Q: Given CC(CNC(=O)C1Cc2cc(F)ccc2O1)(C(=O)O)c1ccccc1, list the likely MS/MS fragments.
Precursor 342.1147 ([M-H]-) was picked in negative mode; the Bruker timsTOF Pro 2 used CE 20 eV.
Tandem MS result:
30-100%: [180.047 [C9H7FNO2-]]
5-30%: [137.041 [C8H6FO-]]
